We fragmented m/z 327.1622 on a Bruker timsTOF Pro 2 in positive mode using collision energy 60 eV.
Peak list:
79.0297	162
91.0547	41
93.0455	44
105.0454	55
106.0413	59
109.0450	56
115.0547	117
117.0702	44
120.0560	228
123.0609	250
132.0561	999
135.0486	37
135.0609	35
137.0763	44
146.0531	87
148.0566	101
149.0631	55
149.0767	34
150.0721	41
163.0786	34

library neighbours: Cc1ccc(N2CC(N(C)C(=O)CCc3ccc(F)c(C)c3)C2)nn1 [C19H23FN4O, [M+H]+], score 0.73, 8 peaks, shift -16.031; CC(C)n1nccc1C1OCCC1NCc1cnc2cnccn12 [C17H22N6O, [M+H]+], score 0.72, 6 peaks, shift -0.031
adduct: [M+H]+
candidate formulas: C18H19FN4O (+1.9 ppm), C18H22N4S (-4.9 ppm), C11H16F2N10 (+6.7 ppm), C15H25F3O2S (+6.7 ppm), C11H24FN4O4P (+9.2 ppm); 40 CHNOPSFCl formulas within 10 ppm
formula: C18H19FN4O
diagnostic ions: 109.0450 = fluorobenzyl; 91.0547 = benzyl/tropylium
groups: tertiary amine, benzene ring, morpholine, imidazole, aryl fluoride
smiles: Cc1cc(C2CN(Cc3cnc4cnccn34)CCO2)ccc1F
